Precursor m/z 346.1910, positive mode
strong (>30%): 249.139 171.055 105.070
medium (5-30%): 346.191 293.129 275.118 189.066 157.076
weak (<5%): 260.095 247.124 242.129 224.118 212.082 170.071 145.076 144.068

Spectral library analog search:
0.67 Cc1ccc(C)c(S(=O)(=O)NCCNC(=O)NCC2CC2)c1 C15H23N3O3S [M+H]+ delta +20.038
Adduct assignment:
[M+H]+
Give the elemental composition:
C22H23N3O
What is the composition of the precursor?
C22H24N3O+
Product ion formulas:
275.118 C18H15N2O+, 249.139 C17H17N2+, 171.055 C10H7N2O+, 157.076 C10H9N2+, 144.068 C9H8N2+, 105.070 C8H9+
Product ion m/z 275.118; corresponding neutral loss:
C4H9N
State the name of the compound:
N-(CYCLOPROPYLMETHYL)-1-[(2-METHYLPHENYL)METHYL]-4-(PYRIDIN-4-YL)-1H-PYRROLE-2-CARBOXAMIDE
Deduced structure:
Cc1ccccc1Cn1cc(-c2ccncc2)cc1C(=O)NCC1CC1
MS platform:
Orbitrap ID-X
Energy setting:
NCE 45
